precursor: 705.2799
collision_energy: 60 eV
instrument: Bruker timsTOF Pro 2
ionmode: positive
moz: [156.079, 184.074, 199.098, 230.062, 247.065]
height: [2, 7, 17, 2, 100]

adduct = [2M+Na]+
formula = C20H23NO2S
precursor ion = C40H46N2NaO4S2+
fragments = 184.074 C10H11NNaO+
smiles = c1cccc(C(C)N(C)C(=O)CS(=O)CC=Cc2ccccc2)c1
